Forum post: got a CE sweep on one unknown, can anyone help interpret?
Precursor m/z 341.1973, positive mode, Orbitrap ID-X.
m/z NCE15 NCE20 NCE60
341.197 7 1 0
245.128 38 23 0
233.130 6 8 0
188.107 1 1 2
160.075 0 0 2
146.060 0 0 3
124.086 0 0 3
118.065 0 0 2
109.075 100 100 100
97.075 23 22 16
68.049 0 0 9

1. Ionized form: [M+H]+
2. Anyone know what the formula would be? C19H24N4O2
3. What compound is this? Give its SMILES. Cc1n[nH]c(C)c1CNC(=O)COc1cccc2c1ccn2C(C)C
